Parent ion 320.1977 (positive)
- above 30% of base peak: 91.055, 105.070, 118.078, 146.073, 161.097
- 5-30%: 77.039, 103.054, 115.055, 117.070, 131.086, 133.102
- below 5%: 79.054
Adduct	[M+H]+
Formula	C17H25N3O3
Smiles	N(C(=O)CNC(=O)c1ccc(C(C)(C)C)cc1)C(C)CC(N)=O
Instrument	Bruker timsTOF Pro 2
Collision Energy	60 eV
Ccs	189.2
